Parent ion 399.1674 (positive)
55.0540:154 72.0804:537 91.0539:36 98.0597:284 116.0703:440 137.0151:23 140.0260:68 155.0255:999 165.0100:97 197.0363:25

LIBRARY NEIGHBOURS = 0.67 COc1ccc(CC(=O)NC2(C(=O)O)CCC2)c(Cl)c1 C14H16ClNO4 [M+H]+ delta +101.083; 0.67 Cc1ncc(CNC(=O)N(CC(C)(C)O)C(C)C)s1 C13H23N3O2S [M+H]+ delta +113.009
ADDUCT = [M+H]+
NEUTRAL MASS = 398.1608
FORMULA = C19H27ClN2O5
PRECURSOR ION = C19H28ClN2O5+
FRAGMENTS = 155.0255 C8H8ClO+, 116.0703 C5H10NO2+, 98.0597 C5H8NO+, 72.0804 C4H10N+, 55.0540 C4H7+
CLASS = Hybrid peptides
NAME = (S,S)-Valifenalate
SMILES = COC(=O)CC(NC(=O)C(NC(=O)OC(C)C)C(C)C)c1ccc(Cl)cc1
INSTRUMENT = Orbitrap ID-X
COLLISION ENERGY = 60% (normalized)
